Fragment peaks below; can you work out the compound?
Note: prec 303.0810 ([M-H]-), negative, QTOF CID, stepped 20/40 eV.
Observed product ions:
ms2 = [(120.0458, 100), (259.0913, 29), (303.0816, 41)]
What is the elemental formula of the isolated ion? C15H15N2O3S-. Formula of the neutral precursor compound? C15H16N2O3S. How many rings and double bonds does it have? 9. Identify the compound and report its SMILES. CCC(NC(=O)c1ccc(C(=O)O)cc1)c1ncc(C)s1.
